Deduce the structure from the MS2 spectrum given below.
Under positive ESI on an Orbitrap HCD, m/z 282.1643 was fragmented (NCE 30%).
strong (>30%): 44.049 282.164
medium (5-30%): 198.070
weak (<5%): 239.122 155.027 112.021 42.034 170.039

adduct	[M+H]+
formula	C14H23N3OS
smiles	CCCCCCOc1nsnc1C1=CCCN(C)C1
name	Xanomeline
